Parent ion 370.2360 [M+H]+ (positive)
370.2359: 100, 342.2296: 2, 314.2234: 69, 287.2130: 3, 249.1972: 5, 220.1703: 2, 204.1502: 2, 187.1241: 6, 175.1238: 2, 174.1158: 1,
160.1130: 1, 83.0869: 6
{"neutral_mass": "369.2277", "formula": "C19H27N7O", "fragments": "249.1972 C15H25N2O+, 187.1241 C12H15N2+, 83.0869 C6H11+", "groups": "amide; pyrrolidine", "smiles": "CC1(C(=O)NCC23CCCC2CN(c2ccc4nnnn4n2)C3)CCCC1", "instrument": "Bruker timsTOF Pro 2", "collision_energy": "20 eV", "ccs": "192.3"}
